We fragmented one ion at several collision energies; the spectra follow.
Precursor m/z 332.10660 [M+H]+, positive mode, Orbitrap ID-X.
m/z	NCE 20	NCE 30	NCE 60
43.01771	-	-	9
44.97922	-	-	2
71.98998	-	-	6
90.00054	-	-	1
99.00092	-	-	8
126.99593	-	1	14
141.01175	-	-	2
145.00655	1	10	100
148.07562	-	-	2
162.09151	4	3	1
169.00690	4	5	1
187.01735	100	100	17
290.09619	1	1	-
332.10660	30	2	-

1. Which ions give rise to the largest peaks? 126.99593 C4H3N2OS+
2. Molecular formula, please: C16H17N3O3S
3. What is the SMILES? COc1cccc2c1N(C(=O)c1csc(NC(C)=O)n1)CCC2
